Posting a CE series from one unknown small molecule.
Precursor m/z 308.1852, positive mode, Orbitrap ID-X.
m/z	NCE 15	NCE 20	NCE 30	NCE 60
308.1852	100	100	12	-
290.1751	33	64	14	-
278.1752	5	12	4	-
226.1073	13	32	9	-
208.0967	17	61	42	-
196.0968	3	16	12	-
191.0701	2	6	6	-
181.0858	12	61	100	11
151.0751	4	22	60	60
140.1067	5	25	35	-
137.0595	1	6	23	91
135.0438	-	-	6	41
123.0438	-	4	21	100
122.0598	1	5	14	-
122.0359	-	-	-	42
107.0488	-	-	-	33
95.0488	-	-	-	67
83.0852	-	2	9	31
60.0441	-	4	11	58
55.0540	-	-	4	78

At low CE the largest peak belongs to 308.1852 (C17H26NO4+); by high CE, 123.0438 (C7H7O2+) is largest.
So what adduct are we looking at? [M+H]+. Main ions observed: 290.1751 C17H24NO3+, 278.1752 C16H24NO3+, 226.1073 C11H16NO4+, 208.0967 C11H14NO3+, 196.0968 C10H14NO3+, 181.0858 C10H13O3+, 151.0751 C9H11O2+, 140.1067 C8H14NO+. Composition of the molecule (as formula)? C17H25NO4. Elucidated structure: C1CCCC(NC(=O)COc2ccc(CO)cc2OCC)C1. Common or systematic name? N-cyclohexyl-2-[2-ethoxy-4-(hydroxymethyl)phenoxy]acetamide.
